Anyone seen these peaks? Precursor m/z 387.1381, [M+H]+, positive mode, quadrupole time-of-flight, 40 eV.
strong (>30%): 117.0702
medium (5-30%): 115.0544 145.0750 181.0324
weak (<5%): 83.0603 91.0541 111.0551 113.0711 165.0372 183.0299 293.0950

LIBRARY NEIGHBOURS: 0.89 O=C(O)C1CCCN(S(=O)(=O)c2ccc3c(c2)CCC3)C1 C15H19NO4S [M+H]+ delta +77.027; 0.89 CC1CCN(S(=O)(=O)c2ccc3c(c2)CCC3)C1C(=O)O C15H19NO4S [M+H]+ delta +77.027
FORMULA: C20H22N2O4S
RDBE: 11
NAME: phenyl 4-(2,3-dihydro-1H-indene-5-sulfonyl)piperazine-1-carboxylate
SMILES: O=C(Oc1ccccc1)N1CCN(S(=O)(=O)c2ccc3c(c2)CCC3)CC1
